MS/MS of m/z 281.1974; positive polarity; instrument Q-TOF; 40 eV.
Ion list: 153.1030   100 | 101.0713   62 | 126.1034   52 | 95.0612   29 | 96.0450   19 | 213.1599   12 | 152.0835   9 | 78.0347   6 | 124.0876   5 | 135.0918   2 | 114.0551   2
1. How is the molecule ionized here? [M+H]+
2. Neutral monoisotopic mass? 280.1899
3. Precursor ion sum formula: C14H25N4O2+
4. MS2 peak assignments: 213.1599 C11H21N2O2+, 153.1030 C8H13N2O+, 152.0835 C7H10N3O+, 126.1034 C6H12N3+, 101.0713 C4H9N2O+, 96.0450 C5H6NO+, 95.0612 C5H7N2+, 78.0347 C5H4N+
5. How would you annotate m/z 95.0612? C5H7N2+
6. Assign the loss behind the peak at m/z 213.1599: C3H4N2
7. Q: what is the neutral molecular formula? C14H24N4O2
8. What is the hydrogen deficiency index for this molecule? 5
9. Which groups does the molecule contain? urea, pyrazole
10. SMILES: c1ccnn1CCN(C)C(=O)NC1CC(OC(C)C)C1
